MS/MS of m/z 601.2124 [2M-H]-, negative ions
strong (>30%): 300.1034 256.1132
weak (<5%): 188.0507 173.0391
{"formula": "C12H19N3O4S", "precursor_ion": "C24H37N6O8S2-", "rdbe": "5", "smiles": "Cc1c(S(=O)(=O)N2CC(C)C(C(=O)O)C2)c(C)nn1C", "instrument": "Bruker timsTOF Pro 2", "collision_energy": "stepped 20/40/60 eV", "ccs": "226.1"}
